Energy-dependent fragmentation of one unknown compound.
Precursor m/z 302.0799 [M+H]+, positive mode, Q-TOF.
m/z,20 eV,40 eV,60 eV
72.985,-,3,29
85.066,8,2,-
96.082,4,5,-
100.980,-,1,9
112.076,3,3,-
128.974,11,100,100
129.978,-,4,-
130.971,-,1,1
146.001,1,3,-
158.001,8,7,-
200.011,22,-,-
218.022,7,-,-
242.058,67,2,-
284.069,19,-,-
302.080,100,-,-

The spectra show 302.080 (C13H17ClNO5+) as the strongest signal at low energy, with 128.974 (C5H2ClO2+) taking its place at high energy.
formula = C13H16ClNO5
smiles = O=C(O)CCN(CC1CCCO1)C(=O)c1ccc(Cl)o1
